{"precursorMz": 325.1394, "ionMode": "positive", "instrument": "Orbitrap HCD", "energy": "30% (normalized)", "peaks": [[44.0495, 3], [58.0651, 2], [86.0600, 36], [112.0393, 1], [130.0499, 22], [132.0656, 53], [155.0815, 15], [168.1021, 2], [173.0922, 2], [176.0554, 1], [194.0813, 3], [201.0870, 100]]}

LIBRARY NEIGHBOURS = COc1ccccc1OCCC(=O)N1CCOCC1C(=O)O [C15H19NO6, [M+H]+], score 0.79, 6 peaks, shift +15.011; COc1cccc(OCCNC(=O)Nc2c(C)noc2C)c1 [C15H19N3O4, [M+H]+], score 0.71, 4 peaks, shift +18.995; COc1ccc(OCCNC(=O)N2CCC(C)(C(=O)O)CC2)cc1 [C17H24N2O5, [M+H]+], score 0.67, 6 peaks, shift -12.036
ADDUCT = [M+H]+
FORMULA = C15H20N2O6
PRECURSOR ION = C15H21N2O6+
FRAGMENTS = 201.0870 C8H13N2O4+; 194.0813 C10H12NO3+; 155.0815 C7H11N2O2+; 132.0656 C5H10NO3+; 130.0499 C5H8NO3+; 86.0600 C4H8NO+; 44.0495 C2H6N+
SMILES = COc1ccc(OCCNC(=O)N2CCOC(C(=O)O)C2)cc1
